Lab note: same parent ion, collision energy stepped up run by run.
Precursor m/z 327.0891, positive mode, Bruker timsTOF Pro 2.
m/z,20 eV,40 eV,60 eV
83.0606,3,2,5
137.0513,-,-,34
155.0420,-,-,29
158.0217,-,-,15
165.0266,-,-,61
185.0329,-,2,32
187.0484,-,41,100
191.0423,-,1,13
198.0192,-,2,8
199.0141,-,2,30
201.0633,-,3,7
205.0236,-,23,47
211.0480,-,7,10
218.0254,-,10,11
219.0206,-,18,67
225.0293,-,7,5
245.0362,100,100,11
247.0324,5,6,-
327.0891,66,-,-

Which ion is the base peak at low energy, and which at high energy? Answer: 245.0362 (C10H8F3N2S+) and 187.0484 (C8H6F3N2+), respectively.
What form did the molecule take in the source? [M+H]+. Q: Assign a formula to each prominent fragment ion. 245.0362 C10H8F3N2S+; 219.0206 C8H6F3N2S+; 218.0254 C9H7F3NS+; 205.0236 C10H6FN2S+; 199.0141 C8H5F2N2S+; 187.0484 C8H6F3N2+; 185.0329 C8H4F3N2+; 165.0266 C8H3F2N2+. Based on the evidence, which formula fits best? C14H13F3N4S. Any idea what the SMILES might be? Cc1cc(C(F)(F)F)c(C#N)c(SCCn2ccnc2C)n1. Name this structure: 6-methyl-2-{[2-(2-methyl-1H-imidazol-1-yl)ethyl]sulfanyl}-4-(trifluoromethyl)pyridine-3-carbonitrile.
